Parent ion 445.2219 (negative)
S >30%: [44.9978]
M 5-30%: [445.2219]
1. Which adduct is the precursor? [M+HCOO]-
2. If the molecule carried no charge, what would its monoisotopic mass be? 400.2250
3. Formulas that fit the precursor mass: C14H34Cl2N8O (+1.1 ppm), C18H37ClO7 (+2.3 ppm), C24H32O5 (-3.2 ppm), C15H34FN4O5P (-3.5 ppm); 35 CHNOPSFCl formulas within 5 ppm
4. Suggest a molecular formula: C24H32O5
5. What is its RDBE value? 9
6. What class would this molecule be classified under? Lipids and lipid-like molecules > Steroids and steroid derivatives > Pregnane steroids
7. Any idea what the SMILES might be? CCC(=O)OC1(C(C)=O)CCC2C3CCC4=CC(=O)C=CC4(C)C3C(O)CC21C
8. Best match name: deprodone propionate
9. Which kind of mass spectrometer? Orbitrap ID-X
10. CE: 15% (normalized)
